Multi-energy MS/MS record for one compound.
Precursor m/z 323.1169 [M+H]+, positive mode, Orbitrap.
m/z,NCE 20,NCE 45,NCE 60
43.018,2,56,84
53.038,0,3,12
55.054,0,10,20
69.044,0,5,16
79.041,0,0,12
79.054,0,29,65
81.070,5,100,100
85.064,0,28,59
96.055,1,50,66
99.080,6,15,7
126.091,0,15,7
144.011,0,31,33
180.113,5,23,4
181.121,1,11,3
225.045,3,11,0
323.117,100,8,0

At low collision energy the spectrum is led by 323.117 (C14H19N4O3S+); at high energy, 81.070 (C6H9+) takes over.
Question: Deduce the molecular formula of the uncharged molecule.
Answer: C14H18N4O3S
Question: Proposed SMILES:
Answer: O=S(=O)(Nc1cnn(CC2CCCCO2)c1)c1cccnc1
